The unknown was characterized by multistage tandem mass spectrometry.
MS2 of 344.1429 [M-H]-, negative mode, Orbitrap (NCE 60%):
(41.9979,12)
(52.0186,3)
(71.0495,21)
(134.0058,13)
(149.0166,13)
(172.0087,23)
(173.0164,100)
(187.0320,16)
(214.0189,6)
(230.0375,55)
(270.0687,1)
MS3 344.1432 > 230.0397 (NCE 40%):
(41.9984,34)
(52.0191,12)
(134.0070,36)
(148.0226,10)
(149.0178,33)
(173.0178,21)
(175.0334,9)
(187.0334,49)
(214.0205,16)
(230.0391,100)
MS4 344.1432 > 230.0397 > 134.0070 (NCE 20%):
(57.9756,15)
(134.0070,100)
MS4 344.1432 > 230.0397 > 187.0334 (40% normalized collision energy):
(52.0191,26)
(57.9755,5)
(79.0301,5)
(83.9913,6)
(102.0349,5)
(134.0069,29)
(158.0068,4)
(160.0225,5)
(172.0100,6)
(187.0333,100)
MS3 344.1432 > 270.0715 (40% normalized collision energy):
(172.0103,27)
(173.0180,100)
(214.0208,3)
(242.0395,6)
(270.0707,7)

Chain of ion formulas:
C18H22N3O2S- -(C7H14O)-> C11H8N3OS- -(C4H4N2O)-> C7H4NS-
C18H22N3O2S- -(C7H14O)-> C11H8N3OS- -(CHNO)-> C10H7N2S-
C18H22N3O2S- -(C4H10O)-> C14H12N3OS-
Neutral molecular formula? C18H23N3O2S. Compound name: (Chimeric precursor selection). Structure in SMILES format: CCCCOCCCN1CC(=O)C(c2nc3ccccc3s2)=C1N.
